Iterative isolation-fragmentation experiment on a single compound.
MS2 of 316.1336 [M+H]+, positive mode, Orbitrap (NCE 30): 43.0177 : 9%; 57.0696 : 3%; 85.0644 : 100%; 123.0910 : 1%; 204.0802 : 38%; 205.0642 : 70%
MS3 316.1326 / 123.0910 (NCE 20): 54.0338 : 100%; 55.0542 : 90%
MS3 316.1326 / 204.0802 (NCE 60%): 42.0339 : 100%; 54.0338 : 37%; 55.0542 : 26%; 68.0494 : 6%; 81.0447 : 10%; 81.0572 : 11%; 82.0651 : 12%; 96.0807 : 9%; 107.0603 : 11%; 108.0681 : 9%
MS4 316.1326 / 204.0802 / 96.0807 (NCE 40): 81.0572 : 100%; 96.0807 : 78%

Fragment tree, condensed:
C13H22N3O4S+, minus C6H11NO4S gives C7H11N2+
C13H22N3O4S+, minus C6H8O2 gives C7H14N3O2S+, minus CH4N2O2S gives C6H10N+
Formula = C13H21N3O4S
Smiles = n1(C)cc(S(=O)(=O)NC(=O)C2OCCC2C)nc1C(C)C
